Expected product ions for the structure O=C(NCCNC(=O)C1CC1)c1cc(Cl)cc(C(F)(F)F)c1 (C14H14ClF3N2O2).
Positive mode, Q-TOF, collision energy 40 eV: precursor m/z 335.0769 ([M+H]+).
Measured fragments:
69.0338:2[C4H5O+] 111.0922:3[C6H11N2+] 112.0765:7[C6H10NO+] 178.9876:4[C7H3ClF3+] 206.9831:52[C8H3ClF3O+] 249.0405:13[C10H9ClF3N2+] 250.0249:100[C10H8ClF3NO+]
Ion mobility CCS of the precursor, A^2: 179.2
